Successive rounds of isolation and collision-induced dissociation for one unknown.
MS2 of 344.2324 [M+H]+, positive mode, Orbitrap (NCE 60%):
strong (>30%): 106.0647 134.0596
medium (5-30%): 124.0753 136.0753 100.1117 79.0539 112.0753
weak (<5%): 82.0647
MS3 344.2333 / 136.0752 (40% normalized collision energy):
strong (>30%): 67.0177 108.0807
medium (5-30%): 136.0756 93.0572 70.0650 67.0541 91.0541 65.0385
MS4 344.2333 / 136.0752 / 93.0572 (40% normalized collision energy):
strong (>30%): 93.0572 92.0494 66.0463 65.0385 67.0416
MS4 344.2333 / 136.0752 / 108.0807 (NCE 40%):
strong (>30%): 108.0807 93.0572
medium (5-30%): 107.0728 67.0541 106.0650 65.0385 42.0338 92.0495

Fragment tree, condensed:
C20H30N3O2+, minus C12H20N2O gives C8H10NO+, minus C2H3O gives C6H7N+
C20H30N3O2+, minus C12H20N2O gives C8H10NO+, minus CO gives C7H10N+
Best-fit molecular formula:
C20H29N3O2
Exam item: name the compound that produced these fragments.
2,6-dimethyl-3-[4-(4-methylpiperidine-1-carbonyl)piperidine-1-carbonyl]pyridine
Suggested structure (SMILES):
Cc1ccc(C(=O)N2CCC(C(=O)N3CCC(C)CC3)CC2)c(C)n1
